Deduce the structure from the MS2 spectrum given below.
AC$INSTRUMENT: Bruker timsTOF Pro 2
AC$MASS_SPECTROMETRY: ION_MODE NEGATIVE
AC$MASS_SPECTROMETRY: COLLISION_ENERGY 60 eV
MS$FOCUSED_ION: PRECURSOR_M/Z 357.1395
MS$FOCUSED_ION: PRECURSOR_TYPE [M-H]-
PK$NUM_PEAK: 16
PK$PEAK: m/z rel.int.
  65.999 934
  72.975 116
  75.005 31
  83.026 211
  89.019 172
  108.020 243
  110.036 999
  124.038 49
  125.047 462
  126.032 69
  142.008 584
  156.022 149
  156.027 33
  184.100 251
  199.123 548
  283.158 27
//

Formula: C18H22N4O2S
Smiles: CC(NC(=O)CSc1nc(N)cc(=O)[nH]1)c1ccc2c(c1)CCCC2
